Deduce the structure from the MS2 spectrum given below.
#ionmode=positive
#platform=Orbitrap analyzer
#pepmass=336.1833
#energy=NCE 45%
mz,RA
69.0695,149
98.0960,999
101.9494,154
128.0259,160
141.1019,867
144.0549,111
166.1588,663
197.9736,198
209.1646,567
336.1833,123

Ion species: [M+H]+
Which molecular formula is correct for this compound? C18H26ClN3O
Give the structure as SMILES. O=C(NCC1CCN(C2CCCC2)CC1)Nc1ccccc1Cl
Exam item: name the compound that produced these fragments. 1-(2-Chlorophenyl)-3-((1-cyclopentylpiperidin-4-yl)methyl)urea
